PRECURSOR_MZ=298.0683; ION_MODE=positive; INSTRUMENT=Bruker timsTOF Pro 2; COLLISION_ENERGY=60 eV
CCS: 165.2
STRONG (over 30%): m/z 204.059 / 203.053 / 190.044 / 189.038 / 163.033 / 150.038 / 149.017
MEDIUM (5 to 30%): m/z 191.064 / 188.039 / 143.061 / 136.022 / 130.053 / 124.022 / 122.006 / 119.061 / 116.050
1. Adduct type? [M+H]+
2. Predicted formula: C12H15N3O2S2
3. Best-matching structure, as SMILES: Cc1nc(N2CC(S(C)(=O)=O)C2)c2c(C)csc2n1
